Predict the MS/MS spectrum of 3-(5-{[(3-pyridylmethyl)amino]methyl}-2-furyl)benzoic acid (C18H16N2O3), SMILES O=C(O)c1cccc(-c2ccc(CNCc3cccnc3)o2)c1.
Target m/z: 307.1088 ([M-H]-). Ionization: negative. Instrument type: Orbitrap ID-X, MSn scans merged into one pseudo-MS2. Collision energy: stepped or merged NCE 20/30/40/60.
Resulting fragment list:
41.0030=41
115.0553=21 C9H7-
119.0609=17 C7H7N2-
125.0396=10 C10H5-
143.0498=56 C10H7O-
234.0921=45
307.1086=100 C18H15N2O3-
